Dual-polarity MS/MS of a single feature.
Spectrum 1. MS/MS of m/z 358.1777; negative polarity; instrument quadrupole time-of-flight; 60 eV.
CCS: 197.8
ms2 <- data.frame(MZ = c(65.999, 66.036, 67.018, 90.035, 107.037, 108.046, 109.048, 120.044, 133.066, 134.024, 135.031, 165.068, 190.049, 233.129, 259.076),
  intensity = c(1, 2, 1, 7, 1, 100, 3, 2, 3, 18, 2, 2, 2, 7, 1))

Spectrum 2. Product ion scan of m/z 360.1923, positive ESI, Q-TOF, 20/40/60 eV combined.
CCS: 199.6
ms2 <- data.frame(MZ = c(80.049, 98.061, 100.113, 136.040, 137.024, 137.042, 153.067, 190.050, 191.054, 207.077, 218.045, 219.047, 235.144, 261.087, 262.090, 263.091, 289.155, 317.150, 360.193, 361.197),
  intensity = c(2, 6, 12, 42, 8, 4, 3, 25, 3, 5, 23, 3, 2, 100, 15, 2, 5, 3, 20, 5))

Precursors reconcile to 359.1850 from 358.1777 as [M-H]-; 359.1850 from 360.1923 as [M+H]+.
Question: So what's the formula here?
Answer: C19H25N3O4
Question: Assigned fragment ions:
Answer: from the [M+H]+ precursor, 261.087 C13H13N2O4+; 218.045 C11H8NO4+; 190.050 C10H8NO3+; 136.040 C7H6NO2+; 100.113 C6H14N+
Question: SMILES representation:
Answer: CN1CC(C(=O)Nc2ccc(C(=O)NC3CCCCC3)c(O)c2)CC1=O
